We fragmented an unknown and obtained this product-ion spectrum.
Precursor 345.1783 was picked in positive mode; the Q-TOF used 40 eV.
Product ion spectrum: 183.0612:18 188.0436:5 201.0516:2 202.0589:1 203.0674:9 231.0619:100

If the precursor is [M+H]+, then M = 345.1783 - 1.0073 = 344.1710 Da.
Mass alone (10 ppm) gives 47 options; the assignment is C20H22F2N2O, error +2.9 ppm, RDBE 10.
What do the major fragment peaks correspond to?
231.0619 C14H9F2O+, loss of C6H14N2
203.0674 C13H9F2+, loss of C7H14N2O
188.0436 C12H6F2+, loss of C8H17N2O
Observed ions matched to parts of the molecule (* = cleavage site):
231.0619 *C(=O)c1ccc(-c2ccc(F)cc2C)c(F)c1
203.0674 *c1ccc(-c2ccc(F)cc2C)c(F)c1
188.0436 *c1ccc(-c2ccc(F)cc2*)c(F)c1
All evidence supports C20H22F2N2O with the connectivity Cc1cc(F)ccc1-c1ccc(C(=O)N2CCC(N)CC2C)cc1F.
